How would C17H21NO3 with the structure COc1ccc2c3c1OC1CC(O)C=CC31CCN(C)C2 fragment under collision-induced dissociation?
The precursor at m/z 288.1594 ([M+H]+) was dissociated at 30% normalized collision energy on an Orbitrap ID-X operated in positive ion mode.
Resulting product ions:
58.0652 <232>
209.0964 <122>
213.0914 <999>
225.0915 <209>
231.1021 <462>
270.1494 <152>
288.1601 <198>
